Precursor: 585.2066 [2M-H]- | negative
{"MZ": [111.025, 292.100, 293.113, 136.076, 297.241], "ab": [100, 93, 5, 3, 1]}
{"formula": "C15H16FNO4", "fragments": "136.076 C8H10NO-; 111.025 C6H4FO-", "groups": "carboxylic acid, amide, benzene ring, pyrrolidine, aryl fluoride", "smiles": "O=C(O)C1(C(=O)N2CCC(Oc3ccc(F)cc3)C2)CC1", "instrument": "Bruker timsTOF Pro 2", "collision_energy": "20/40/60 eV combined", "ccs": "231.7"}
